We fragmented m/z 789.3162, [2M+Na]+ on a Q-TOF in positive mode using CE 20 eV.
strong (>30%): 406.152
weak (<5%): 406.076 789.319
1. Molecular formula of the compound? C16H25N5O4S
